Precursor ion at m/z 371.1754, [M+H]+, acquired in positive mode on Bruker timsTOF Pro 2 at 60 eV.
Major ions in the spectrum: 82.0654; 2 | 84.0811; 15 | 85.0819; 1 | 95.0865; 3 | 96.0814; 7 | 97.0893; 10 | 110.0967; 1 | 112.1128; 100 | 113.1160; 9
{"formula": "C16H26N4O4S", "smiles": "CC1(C)CCCNC1C(=O)N1CCN(S(=O)(=O)Cc2ccon2)CC1"}
